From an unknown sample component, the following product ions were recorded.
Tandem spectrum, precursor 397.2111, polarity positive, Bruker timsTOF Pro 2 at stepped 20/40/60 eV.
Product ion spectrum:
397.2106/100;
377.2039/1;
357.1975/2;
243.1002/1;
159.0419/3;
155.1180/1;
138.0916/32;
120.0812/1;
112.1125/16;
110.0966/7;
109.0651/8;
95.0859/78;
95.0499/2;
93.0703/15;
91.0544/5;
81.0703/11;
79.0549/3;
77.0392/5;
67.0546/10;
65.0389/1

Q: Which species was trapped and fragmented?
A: [M+H]+
Q: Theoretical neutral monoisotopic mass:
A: 396.2025
Q: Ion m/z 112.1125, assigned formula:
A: C7H14N+
Q: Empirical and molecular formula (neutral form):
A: C21H27F3N2O2
Q: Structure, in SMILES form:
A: O=C(NCC1(c2cccc(C(F)(F)F)c2)CCOCC1)N1CCC2(CCC2)C1
